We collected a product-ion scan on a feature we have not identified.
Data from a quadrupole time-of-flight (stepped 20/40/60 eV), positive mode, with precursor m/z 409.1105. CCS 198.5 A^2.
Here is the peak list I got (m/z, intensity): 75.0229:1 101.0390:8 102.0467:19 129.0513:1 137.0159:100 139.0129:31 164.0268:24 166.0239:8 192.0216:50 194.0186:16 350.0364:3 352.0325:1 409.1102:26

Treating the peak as [M+H]+ leaves a neutral of 409.1105 - 1.0073 = 408.1032 Da.
Taking C18H21ClN4O3S from the 218 candidates at 10 ppm (+2.3 ppm error, RDBE 10).
The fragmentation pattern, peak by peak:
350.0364 C15H13ClN3O3S+, loss of C3H9N
192.0216 C10H7ClNO+, loss of C8H15N3O2S
164.0268 C9H7ClN+, loss of C9H15N3O3S
Cleaved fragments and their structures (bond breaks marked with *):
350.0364 *S(=O)(=O)c1c(C)nn(Cc2coc(-c3ccc(Cl)cc3)n2)c1C
192.0216 *Cc1coc(-c2ccc(Cl)cc2)n1
Our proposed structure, CCN(C)S(=O)(=O)c1c(C)nn(Cc2coc(-c3ccc(Cl)cc3)n2)c1C, matches the formula C18H21ClN4O3S.
